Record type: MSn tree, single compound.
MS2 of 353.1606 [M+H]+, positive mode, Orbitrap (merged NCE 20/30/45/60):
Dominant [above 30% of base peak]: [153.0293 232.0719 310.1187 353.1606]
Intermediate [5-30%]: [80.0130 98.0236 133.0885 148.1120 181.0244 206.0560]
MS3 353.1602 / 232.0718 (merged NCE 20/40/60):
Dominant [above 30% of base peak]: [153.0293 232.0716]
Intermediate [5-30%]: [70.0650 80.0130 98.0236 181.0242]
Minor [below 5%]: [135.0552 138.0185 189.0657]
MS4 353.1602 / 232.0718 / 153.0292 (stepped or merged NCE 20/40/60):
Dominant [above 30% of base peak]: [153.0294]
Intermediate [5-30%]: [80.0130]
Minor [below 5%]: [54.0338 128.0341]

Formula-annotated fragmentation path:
C19H21N4O3+, minus C8H11N gives C11H10N3O3+
Q: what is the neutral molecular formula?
C19H20N4O3
Suggested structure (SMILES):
Cc1cccc(N2CCN(C(=O)c3ccc4oc(=O)[nH]c4n3)CC2)c1C
What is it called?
5-[4-(2,3-dimethylphenyl)piperazine-1-carbonyl]-2H,3H-[1,3]oxazolo[4,5-b]pyridin-2-one
